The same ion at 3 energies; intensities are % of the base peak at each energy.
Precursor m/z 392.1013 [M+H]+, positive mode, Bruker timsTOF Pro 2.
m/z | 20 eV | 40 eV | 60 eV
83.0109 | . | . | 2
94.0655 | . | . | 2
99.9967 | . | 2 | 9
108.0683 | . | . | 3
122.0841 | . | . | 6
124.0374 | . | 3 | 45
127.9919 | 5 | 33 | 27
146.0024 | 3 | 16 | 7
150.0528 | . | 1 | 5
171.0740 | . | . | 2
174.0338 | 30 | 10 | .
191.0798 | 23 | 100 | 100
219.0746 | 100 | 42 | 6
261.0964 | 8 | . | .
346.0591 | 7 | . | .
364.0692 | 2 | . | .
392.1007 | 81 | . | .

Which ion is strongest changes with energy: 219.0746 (C9H10F3N2O+) at the low end, 191.0798 (C8H10F3N2+) at the high end.
Question: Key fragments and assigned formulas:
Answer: 219.0746 C9H10F3N2O+; 191.0798 C8H10F3N2+; 146.0024 C3H4N3O2S+; 127.9919 C3H2N3OS+
Question: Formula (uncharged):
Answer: C14H16F3N5O3S
Question: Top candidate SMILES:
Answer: CCOC(=O)c1nnc(NC(=O)Cc2c(C)nn(CC(F)(F)F)c2C)s1
